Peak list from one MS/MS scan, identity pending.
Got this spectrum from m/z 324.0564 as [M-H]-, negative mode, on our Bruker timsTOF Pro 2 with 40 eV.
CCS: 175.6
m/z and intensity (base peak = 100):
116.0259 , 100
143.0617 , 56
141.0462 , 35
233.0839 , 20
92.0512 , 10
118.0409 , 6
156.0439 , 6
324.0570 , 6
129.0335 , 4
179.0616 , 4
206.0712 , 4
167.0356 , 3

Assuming [M-H]-, subtracting the adduct gives 324.0564 + 1.0073 = 325.0637 Da for the neutral.
Even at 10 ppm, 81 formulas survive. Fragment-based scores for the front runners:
C15H11N5O2S +1.0 ppm, 95%
C14H13ClFN3O3 +2.2 ppm, 88%
C13H13FN3O4P +2.8 ppm, 90%
C13H16N3O3PS -4.1 ppm, 94%
C12H9F2N5O4 +4.4 ppm, 88%
We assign C15H11N5O2S, which fits the MS/MS peaks best (+1.0 ppm; RDBE = 13).
Annotated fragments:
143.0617 C9H7N2-, loss of C6H3N3O2S
141.0462 C9H5N2-, loss of C6H5N3O2S
118.0409 C6H4N3-, loss of C9H6N2O2S
116.0259 C6H2N3-, loss of C9H8N2O2S
Solution: N-(4-cyanopyridin-2-yl)-1-phenyl-1H-pyrazole-4-sulfonamide (C15H11N5O2S), SMILES N#Cc1ccnc(NS(=O)(=O)c2cnn(-c3ccccc3)c2)c1.
